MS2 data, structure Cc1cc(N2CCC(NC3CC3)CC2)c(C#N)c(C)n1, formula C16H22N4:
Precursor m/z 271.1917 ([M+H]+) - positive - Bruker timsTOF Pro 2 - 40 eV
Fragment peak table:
**>30%** 160.0876 [C9H10N3+]
**5-30%** 131.0609 [C8H7N2+]; 186.1033 [C11H12N3+]; 214.1345 [C13H16N3+]
**<5%** 104.0500 [C7H6N+]; 133.0765 [C8H9N2+]; 171.0795 [C10H9N3+]; 172.0871 [C10H10N3+]
